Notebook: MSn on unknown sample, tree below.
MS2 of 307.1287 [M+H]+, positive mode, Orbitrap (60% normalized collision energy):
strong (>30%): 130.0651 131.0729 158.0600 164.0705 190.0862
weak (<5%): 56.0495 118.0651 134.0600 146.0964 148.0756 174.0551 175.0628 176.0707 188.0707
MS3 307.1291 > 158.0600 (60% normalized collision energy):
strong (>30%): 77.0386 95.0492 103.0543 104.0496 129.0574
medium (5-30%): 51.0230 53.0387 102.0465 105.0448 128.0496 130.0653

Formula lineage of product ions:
C15H19N2O5+ -(C5H11NO4)-> C10H8NO+
Q: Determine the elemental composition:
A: C15H18N2O5
Q: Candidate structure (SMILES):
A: COC(=O)c1ccc2c(c1)CCC(NC(=O)C(C)O)C(=O)N2
